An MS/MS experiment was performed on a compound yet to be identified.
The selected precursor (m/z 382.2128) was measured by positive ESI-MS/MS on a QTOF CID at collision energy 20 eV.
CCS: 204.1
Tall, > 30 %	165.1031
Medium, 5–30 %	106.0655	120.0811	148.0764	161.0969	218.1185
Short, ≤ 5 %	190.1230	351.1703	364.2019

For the [M+H]+ case the neutral comes to 382.2128 - 1.0073 = 381.2055 Da.
My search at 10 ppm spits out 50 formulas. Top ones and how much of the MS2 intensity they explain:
C22H27N3O3 +0.7 ppm, 98%
C17H28ClN7O +3.0 ppm, 99%
C15H24FN9O2 +4.8 ppm, 100%
Tie-break: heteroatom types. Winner C22H27N3O3 (+0.7 ppm, RDBE 11); runner-up C15H24FN9O2 needs more element kinds.
Observed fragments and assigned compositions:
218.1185 C13H16NO2+, loss of C9H12N2O
165.1031 C9H13N2O+, loss of C13H15NO2
161.0969 C11H13O+, loss of C11H15N3O2
148.0764 C9H10NO+, loss of C13H18N2O2
120.0811 C8H10N+, loss of C14H18N2O3
106.0655 C7H8N+, loss of C15H20N2O3
Assign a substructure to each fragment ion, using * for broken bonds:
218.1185 *C(=O)CNC(=O)c1ccc(C(C)(C)C)cc1
165.1031 *NC(C(=O)NC)c1ccccc1
161.0969 *C(=O)c1ccc(C(C)(C)C)cc1
148.0764 *C(C(=O)NC)c1ccccc1
Answer: C22H27N3O3, c1cccc(C(NC(=O)CNC(=O)c2ccc(C(C)(C)C)cc2)C(=O)NC)c1
